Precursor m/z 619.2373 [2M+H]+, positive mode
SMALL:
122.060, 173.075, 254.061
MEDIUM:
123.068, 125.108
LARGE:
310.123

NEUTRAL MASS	309.1147
FORMULA	C14H19N3O3S
FRAGMENTS	125.108 C7H13N2+
GROUPS	phenol, aniline nitrogen, sulfonamide, benzene ring, imidazole
SMILES	CCC(C)n1cnc(S(=O)(=O)Nc2ccc(C)c(O)c2)c1
NAME	1-(butan-2-yl)-N-(3-hydroxy-4-methylphenyl)-1H-imidazole-4-sulfonamide
INSTRUMENT	Bruker timsTOF Pro 2
COLLISION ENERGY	40 eV
CCS	237.5
